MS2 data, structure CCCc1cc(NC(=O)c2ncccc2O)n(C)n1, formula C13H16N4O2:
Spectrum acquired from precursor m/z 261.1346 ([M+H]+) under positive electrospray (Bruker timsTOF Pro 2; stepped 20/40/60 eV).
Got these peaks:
|ProductMz|int|label|
|:---|:---|:---|
|140.119|1.00|C7H14N3+|
|261.135|0.63|C13H17N4O2+|
|166.098|0.35|C8H12N3O+|
|98.072|0.20|C4H8N3+|
|124.051|0.19|C5H6N3O+|
|96.045|0.18|C5H6NO+|
|111.080|0.09||
|96.056|0.08|C4H6N3+|
|122.035|0.05|C5H4N3O+|
|137.059|0.05||
|94.029|0.04|C5H4NO+|
|81.045|0.03|C4H5N2+|
|219.032|0.03||
